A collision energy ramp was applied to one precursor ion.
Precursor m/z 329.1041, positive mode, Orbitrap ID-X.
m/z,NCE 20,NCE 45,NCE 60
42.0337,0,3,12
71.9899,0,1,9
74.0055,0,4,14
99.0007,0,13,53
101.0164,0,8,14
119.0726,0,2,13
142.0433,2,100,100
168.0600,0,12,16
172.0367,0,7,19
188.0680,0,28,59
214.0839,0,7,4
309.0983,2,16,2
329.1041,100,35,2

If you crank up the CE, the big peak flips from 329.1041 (C14H16F3N4S+) to 142.0433 (C5H8N3S+).
Which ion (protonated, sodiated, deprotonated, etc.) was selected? [M+H]+
Peak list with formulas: 309.0983 C14H15F2N4S+, 188.0680 C9H9F3N+, 172.0367 C8H5F3N+, 142.0433 C5H8N3S+, 101.0164 C3H5N2S+, 99.0007 C3H3N2S+, 42.0337 C2H4N+
Best-fit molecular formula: C14H15F3N4S
Output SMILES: Cc1nnc(N2CCN(c3cccc(C(F)(F)F)c3)CC2)s1
